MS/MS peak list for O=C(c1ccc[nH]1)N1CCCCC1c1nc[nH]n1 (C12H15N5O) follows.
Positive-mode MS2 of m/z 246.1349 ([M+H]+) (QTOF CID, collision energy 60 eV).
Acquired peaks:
84.081 (100, C5H10N+), 94.029 (40, C5H4NO+), 70.040 (21, C2H4N3+), 108.056 (6, C5H6N3+), 136.088 (5, C7H10N3+), 82.040 (3, C3H4N3+), 120.056 (3, C6H6N3+), 96.056 (3, C4H6N3+)
